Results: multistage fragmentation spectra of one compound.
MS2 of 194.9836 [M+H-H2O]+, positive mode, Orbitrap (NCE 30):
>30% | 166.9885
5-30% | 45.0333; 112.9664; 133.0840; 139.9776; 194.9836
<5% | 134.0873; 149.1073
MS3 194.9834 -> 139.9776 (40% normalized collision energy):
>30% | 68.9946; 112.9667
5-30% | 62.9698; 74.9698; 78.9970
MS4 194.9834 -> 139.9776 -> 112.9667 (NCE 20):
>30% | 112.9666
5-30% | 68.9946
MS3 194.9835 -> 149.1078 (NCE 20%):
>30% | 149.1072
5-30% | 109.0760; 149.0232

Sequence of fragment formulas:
C5H2F3N2OS+ -(C2HNO)-> C3HF3NS+ -(CHN)-> C2F3S+
- Composition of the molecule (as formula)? C5H3F3N2O2S
- Proposed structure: Nc1nc(C(=O)O)c(C(F)(F)F)s1
